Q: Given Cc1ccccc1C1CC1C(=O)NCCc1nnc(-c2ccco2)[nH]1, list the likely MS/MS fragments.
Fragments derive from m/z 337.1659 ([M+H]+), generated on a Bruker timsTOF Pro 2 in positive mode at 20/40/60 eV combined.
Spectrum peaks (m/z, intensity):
mz: 91.0545 115.0547 116.0622 131.0860 134.0719 141.0704 144.0576 159.0810 162.0668 179.0935 319.1556 337.1664
Intensity: 23 41 23 44 14 58 71 52 57 100 12 75
Ion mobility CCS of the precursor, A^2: 184.5
